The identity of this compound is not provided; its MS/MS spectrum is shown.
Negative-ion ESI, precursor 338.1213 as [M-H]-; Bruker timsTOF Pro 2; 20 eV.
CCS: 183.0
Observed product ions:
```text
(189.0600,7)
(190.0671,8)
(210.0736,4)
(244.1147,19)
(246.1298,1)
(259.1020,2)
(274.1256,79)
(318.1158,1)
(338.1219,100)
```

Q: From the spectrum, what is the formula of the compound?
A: C17H19F2NO4
Q: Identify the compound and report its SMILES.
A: O=C(O)CN(C(=O)C1CC1c1c(F)cccc1F)C1CCOCC1
